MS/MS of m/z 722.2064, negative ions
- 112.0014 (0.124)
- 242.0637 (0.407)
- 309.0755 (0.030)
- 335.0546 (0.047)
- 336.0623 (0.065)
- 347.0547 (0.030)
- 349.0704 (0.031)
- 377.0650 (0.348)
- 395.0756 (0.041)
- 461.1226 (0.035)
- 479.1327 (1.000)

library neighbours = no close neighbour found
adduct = [M-H]-
formula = C34H36F3NO13
fragments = 112.0014 C2HF3NO-
class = Phenylpropanoids and polyketides > Anthracyclines
smiles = CCCCC(=O)OCC(=O)C1(O)Cc2c(O)c3c(c(O)c2C(OC2CC(NC(=O)C(F)(F)F)C(O)C(C)O2)C1)C(=O)c1c(OC)cccc1C3=O
name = Valrubicin
instrument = Orbitrap ID-X
collision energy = 20% (normalized)
